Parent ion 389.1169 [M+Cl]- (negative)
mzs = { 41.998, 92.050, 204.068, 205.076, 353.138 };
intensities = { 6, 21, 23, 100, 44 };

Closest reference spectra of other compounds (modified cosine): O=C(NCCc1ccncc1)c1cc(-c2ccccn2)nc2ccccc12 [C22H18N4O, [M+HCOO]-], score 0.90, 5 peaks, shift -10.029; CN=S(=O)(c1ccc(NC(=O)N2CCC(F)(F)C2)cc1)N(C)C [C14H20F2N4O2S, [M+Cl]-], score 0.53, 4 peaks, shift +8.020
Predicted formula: C22H18N4O
Q: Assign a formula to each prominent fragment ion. 353.138 C22H17N4O-, 205.076 C14H9N2-, 204.068 C14H8N2-, 92.050 C6H6N-, 41.998 CNO-
Give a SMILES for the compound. O=C(NCCc1ccncc1)c1cc(-c2ccncc2)nc2ccccc12
MS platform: Orbitrap ID-X, MSn scans merged into one pseudo-MS2
Energy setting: NCE 15/20/40/60 merged
